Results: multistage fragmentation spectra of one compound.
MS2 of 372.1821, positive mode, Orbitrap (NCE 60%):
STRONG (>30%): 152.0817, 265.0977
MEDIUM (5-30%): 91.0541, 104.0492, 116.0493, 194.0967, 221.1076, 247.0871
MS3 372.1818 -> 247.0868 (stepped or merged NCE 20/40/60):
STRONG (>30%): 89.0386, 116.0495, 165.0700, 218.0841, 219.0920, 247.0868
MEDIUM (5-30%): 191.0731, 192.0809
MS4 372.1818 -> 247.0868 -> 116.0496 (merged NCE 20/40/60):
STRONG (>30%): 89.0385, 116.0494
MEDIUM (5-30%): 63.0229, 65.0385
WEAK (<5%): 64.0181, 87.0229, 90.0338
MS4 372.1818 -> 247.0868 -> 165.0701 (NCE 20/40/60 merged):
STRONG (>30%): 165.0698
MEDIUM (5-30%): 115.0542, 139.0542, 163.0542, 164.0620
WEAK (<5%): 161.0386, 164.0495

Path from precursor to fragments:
C22H22N5O+ -(C6H11N3)-> C16H11N2O+
What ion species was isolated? [M+H]+. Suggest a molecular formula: C22H21N5O. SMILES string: CCc1ncn(C)c1NC(=O)c1cc(-c2ccccc2)n(-c2ccccc2)n1.
